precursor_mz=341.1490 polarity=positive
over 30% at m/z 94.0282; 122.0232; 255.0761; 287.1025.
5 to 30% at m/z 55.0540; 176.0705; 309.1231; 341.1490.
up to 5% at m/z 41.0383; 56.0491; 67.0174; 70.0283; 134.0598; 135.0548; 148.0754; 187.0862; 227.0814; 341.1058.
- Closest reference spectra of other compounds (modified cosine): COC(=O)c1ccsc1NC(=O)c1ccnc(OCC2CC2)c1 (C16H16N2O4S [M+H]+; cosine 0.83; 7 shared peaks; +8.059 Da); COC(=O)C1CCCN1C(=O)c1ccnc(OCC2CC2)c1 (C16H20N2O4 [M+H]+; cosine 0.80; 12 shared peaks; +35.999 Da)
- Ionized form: [M+H]+
- Formula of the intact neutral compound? C19H20N2O4
- Fragment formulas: 287.1025 C15H15N2O4+, 255.0761 C14H11N2O3+, 122.0232 C6H4NO2+
- Propose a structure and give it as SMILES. COC(=O)c1ccccc1N(C)C(=O)c1ccnc(OCC2CC2)c1
- Instrument: Orbitrap ID-X
- CE: stepped or merged NCE 20/30/60
